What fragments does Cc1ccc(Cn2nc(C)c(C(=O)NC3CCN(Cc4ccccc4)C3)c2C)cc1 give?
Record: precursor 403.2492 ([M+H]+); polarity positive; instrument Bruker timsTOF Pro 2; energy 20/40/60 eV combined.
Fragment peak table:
- High [30-100%]: 105.071 / 403.250 / 227.119
- Mid [5-30%]: 123.056 / 91.055
- Low [0-5%]: 79.055 / 77.039 / 103.055
